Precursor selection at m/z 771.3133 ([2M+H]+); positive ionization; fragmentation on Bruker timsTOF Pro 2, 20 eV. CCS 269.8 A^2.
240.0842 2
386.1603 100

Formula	C21H23NO6
Rdbe	11
Smiles	CCOc1cc(C(=O)NC2CCCOc3ccccc32)ccc1OCC(=O)O
